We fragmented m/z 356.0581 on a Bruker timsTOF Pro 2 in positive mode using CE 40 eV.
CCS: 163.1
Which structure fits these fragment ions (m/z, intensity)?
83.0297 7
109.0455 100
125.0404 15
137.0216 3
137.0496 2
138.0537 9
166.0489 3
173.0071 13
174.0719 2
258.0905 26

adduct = [M+H]+
formula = C13H13F4NO4S
smiles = Cc1cccc(S(=O)(=O)N2CC(C(=O)O)C(C(F)(F)F)C2)c1F
